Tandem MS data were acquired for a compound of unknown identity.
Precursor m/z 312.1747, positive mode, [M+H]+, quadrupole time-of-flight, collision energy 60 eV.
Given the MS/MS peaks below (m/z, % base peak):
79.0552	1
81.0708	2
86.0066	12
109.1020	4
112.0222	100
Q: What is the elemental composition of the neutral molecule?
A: C15H25N3O2S
Q: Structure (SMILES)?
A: COCCC1(CNC(=O)NC(C)c2nccs2)CCCC1
